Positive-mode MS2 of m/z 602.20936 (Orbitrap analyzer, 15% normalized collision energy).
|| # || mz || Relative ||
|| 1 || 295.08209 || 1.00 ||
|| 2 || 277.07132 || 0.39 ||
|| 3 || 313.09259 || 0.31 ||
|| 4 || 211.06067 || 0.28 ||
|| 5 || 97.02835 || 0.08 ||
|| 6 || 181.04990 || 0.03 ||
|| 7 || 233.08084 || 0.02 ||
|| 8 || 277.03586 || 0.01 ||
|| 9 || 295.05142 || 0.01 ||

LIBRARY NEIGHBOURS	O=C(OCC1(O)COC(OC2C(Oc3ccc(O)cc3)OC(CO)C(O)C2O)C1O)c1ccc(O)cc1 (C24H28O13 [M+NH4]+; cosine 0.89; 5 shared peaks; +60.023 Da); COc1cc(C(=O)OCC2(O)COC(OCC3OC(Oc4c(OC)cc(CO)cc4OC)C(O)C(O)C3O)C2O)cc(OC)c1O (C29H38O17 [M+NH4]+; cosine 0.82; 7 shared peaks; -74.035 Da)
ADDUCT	[M+NH4]+
CANDIDATE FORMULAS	C29H31ClFN4O4P (0.0 ppm), C23H38ClF4O6PS (+0.7 ppm), C26H32O15 (+2.4 ppm); 387 CHNOPSFCl formulas within 5 ppm
FORMULA	C26H32O15
SMILES	COc1cc(C(=O)OCC2(O)COC(OC3C(Oc4ccc(O)cc4)OC(CO)C(O)C3O)C2O)cc(OC)c1O
NAME	Seguinoside F
